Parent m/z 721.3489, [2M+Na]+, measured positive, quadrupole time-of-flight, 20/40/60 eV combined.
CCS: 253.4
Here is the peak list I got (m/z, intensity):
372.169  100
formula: C21H23N3O2
